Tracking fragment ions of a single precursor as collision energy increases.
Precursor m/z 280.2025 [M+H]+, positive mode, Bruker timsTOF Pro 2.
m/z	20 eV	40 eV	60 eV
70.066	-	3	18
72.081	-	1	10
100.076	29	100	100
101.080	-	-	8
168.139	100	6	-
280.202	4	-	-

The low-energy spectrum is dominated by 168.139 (C10H18NO+), the high-energy spectrum by 100.076 (C5H10NO+).
Give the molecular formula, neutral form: C15H25N3O2. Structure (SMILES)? CC(C)c1nnc(CN2CCOCC2CC2CCC2)o1.
